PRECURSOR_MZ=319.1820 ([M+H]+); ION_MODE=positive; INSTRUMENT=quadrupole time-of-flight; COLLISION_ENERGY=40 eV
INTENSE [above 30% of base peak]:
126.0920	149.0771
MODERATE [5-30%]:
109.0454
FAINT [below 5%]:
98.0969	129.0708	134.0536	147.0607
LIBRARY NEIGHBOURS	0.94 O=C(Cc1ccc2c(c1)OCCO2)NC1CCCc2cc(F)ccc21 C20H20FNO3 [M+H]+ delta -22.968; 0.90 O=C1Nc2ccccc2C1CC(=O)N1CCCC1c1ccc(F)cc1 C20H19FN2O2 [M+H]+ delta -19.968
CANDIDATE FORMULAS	C9H25F2N6O2P (+0.8 ppm), C18H23FN2O2 (+1.2 ppm), C15H27ClF4 (+3.1 ppm), C15H27FN2O2S (-9.4 ppm); 24 CHNOPSFCl formulas within 10 ppm
FORMULA	C18H23FN2O2
RDBE	8
GROUPS	amide; lactam; benzene ring; aryl fluoride
SMILES	CCC(C(=O)NC1CCCc2ccc(F)cc21)N1CCCC1=O
